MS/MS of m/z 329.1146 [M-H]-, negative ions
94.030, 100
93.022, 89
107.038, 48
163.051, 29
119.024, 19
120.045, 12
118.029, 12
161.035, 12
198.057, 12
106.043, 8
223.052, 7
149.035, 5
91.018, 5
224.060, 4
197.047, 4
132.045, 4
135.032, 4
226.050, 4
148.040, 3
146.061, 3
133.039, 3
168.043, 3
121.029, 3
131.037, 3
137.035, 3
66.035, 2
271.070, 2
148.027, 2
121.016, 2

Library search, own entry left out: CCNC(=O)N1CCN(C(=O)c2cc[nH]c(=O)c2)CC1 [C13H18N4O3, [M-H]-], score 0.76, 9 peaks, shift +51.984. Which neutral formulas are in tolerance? C16H24FO2PS (0.0 ppm), C17H18N2O5 (+0.9 ppm), C15H20F2N2O2S (+1.6 ppm), C21H18N2S (+8.5 ppm), C10H18F4N6S (-9.4 ppm); 64 CHNOPSFCl formulas within 10 ppm. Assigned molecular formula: C17H18N2O5. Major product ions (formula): 107.038 C6H5NO-; 94.030 C5H4NO-; 93.022 C5H3NO-. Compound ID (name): N-[(1,3-dioxaindan-5-yl)methyl]-5-hydroxy-N-(2-methoxyethyl)pyridine-2-carboxamide. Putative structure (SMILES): COCCN(Cc1ccc2c(c1)OCO2)C(=O)c1ccc(O)cn1. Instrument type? Bruker timsTOF Pro 2. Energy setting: 60 eV. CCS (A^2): 184.4.
